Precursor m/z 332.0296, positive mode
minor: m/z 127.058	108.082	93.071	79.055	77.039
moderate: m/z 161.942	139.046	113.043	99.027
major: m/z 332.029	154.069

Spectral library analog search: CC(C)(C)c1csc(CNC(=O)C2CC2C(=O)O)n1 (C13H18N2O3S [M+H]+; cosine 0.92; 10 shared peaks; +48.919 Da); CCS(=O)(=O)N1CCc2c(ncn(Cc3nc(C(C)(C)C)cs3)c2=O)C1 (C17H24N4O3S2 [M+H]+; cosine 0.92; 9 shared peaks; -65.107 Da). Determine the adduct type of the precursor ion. [M+H]+. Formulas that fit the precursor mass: C10H15Cl2NO7 (-0.7 ppm), C9H15ClFN3O3S2 (-1.3 ppm), C12H14ClN3O2S2 (+2.2 ppm), C14H6FN3O6 (-5.3 ppm), C20H4F3NO (-6.6 ppm); 94 CHNOPSFCl formulas within 10 ppm. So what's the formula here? C12H14ClN3O2S2. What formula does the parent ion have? C12H15ClN3O2S2+. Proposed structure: CC(C)(C)c1csc(CNC(=O)c2snc(O)c2Cl)n1. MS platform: Bruker timsTOF Pro 2. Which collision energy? stepped 20/40/60 eV. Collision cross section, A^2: 174.2.
